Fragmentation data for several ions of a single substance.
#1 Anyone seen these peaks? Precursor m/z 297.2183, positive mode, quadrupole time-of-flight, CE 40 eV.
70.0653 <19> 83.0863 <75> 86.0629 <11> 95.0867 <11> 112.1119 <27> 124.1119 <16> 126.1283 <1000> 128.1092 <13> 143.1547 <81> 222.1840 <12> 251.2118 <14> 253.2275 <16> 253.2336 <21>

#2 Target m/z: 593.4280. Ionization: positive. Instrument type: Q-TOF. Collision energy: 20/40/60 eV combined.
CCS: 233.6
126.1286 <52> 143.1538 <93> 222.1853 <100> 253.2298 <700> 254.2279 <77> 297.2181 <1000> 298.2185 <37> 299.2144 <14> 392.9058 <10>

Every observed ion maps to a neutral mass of 296.2110 from 297.2183 as [M+H]+, 296.2104 from 593.4280 as [2M+H]+.
1. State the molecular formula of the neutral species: C16H28N2O3
2. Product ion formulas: from the [2M+H]+ precursor, 297.2181 C16H29N2O3+; 253.2298 C15H29N2O+; 222.1853 C14H24NO+; 143.1538 C8H19N2+; 126.1286 C8H16N+
3. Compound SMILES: C(C(=O)O)(C(=O)NC(C)C1CCN(C)CC1)C1CCCC1
4. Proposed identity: 2-cyclopentyl-2-{[1-(1-methylpiperidin-4-yl)ethyl]carbamoyl}acetic acid
